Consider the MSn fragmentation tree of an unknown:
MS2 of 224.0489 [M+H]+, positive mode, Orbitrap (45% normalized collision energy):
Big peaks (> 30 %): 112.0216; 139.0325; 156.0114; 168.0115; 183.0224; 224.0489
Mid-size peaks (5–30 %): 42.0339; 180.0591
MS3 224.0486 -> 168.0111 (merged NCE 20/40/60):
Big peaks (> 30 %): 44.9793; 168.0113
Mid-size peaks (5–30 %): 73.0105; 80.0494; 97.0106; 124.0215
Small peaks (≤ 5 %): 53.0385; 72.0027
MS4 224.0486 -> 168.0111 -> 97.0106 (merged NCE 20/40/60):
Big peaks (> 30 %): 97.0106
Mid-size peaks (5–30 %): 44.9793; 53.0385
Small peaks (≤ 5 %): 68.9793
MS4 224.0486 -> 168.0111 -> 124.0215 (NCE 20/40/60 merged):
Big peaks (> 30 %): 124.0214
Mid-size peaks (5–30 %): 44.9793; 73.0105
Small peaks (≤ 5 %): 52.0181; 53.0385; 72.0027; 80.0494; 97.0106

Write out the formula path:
C9H10N3O2S+ -(C2H4N2)-> C7H6NO2S+ -(CO2)-> C6H6NS+
FORMULA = C9H9N3O2S
SMILES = Cc1nc(-c2cnn(C)c2)sc1C(=O)O
